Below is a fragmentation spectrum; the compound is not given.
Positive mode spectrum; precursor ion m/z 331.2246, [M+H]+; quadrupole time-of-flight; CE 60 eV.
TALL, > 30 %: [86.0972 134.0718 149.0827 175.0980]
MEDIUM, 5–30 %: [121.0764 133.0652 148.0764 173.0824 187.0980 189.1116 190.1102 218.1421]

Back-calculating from [M+H]+, 331.2246 - 1.0073 yields a neutral mass of 330.2173 Da.
Filtering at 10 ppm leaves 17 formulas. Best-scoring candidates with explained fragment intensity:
C17H26N6O +1.6 ppm, 96%
C14H27FN6O2 -1.9 ppm, 45%
C15H31N4O2P -3.5 ppm, 42%
C16H30N2O5 +5.6 ppm, 69%
C17H31FN2OS +9.7 ppm, 65%
Fragment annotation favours C17H26N6O, with a +1.6 ppm error and RDBE of 8.
Working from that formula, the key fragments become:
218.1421 C11H16N5+, loss of C6H11NO
175.0980 C9H11N4+, loss of C8H16N2O
173.0824 C9H9N4+, loss of C8H18N2O
149.0827 C7H9N4+, loss of C10H18N2O
148.0764 C9H10NO+, loss of C8H17N5
134.0718 C7H8N3+, loss of C10H19N3O
86.0972 C5H12N+, loss of C12H15N5O
Compound: Cc1cn2nc(NC3CCN(C(=O)CN(C)C(C)C)C3)ccc2n1; Formula: C17H26N6O
